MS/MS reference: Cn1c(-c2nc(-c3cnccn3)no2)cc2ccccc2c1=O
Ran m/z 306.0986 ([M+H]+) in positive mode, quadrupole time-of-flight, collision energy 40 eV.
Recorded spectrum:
over 30%:
89.039,131.050,158.061 [C10H8NO+]
5 to 30%:
103.055,117.034,130.066 [C9H8N+],143.037
up to 5%:
116.050 [C8H6N+],128.051 [C9H6N+],185.073
